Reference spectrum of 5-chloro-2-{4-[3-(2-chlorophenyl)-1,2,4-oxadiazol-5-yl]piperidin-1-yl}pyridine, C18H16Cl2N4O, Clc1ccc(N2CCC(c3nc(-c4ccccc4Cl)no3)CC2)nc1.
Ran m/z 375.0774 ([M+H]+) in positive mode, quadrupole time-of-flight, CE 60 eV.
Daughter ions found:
141.022 (100), 111.995 (53), 167.038 (27), 131.061 (14), 193.053 (9), 153.022 (8), 132.068 (7)
